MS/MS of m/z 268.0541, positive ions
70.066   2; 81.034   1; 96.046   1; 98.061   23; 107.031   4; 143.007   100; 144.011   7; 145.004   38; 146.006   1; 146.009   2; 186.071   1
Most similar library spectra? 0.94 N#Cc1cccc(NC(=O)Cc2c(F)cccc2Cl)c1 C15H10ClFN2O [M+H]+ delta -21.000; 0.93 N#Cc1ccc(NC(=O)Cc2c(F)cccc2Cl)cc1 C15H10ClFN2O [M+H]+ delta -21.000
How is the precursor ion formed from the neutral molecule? [M+H-H2O]+
Neutral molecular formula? C13H13ClFNO3
Structure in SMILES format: O=C(Cc1ccc(F)cc1Cl)NC1CC(C(=O)O)C1
Which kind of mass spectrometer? Bruker timsTOF Pro 2
Collision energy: 40 eV
Collision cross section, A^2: 153.5
